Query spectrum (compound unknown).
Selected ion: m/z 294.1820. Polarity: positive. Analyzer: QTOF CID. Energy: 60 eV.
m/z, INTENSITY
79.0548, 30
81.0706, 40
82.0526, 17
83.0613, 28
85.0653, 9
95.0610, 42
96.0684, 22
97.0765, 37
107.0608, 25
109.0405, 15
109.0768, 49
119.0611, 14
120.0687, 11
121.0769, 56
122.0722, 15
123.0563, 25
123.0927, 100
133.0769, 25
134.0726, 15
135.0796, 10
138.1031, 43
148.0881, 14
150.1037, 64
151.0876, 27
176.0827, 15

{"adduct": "[M+H]+", "precursor_ion": "C15H24N3O3+", "fragments": "150.1037 C8H12N3+, 138.1031 C7H12N3+, 123.0927 C7H11N2+, 121.0769 C7H9N2+, 109.0768 C6H9N2+", "formula": "C15H23N3O3", "rdbe": "6", "groups": "amide; alcohol; imidazole", "smiles": "Cn1ccnc1C1OCCC1NC(=O)CC1(O)CCCC1"}
